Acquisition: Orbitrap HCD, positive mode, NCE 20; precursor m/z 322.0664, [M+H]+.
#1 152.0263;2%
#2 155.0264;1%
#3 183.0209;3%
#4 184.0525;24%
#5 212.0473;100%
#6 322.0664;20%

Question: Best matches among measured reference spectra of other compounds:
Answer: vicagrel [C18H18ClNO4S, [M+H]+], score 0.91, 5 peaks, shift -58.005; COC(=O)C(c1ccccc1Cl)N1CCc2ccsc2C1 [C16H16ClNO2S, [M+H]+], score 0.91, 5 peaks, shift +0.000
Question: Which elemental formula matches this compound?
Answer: C16H16ClNO2S
Question: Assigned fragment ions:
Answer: 212.0473 C10H11ClNO2+; 184.0525 C9H11ClNO+
Question: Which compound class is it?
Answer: Organic acids and derivatives > Carboxylic acids and derivatives > Amino acids, peptides, and analogues
Question: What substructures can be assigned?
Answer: ester; methoxy; tertiary amine; benzene ring; thiophene; aryl chloride
Question: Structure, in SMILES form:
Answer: COC(=O)C(c1ccccc1Cl)N1CCc2sccc2C1
Question: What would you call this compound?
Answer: clopidogrel
